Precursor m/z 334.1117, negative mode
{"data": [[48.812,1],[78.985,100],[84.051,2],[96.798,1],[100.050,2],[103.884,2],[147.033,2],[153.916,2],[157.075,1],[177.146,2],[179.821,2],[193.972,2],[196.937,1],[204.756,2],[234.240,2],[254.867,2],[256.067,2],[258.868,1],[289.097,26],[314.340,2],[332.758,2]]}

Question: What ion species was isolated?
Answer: [M-H]-
Question: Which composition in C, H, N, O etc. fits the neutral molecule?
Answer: C17H21NO4S
Question: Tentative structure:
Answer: Cc1cc(C)cc(C(C)NC(=O)c2ccc(CS(C)(=O)=O)o2)c1
Question: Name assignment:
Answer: N-[1-(3,5-dimethylphenyl)ethyl]-5-(methanesulfonylmethyl)furan-2-carboxamide
Question: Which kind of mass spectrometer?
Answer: Bruker timsTOF Pro 2
Question: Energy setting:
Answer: 20 eV
Question: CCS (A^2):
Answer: 193.1
